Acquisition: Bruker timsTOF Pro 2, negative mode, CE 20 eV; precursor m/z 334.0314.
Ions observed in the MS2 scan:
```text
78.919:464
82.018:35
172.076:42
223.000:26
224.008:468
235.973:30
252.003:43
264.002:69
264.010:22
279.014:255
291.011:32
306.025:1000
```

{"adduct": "[M-H]-", "formula": "C13H14BrN5O", "smiles": "Cc1cc(Br)c2c(c1)CN(C(=O)Cn1cnnn1)CC2"}
